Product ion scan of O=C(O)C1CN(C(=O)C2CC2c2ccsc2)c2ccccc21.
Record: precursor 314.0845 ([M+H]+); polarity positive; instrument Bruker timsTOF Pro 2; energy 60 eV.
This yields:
123.027:100
133.011:77
79.055:76
77.039:62
89.039:58
107.050:43
118.066:34
150.014:32
Ion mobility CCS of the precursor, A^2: 170.1
